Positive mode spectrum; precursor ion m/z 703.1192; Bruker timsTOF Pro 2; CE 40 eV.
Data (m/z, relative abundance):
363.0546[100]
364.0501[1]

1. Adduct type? [2M+Na]+
2. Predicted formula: C15H17ClN2O3S
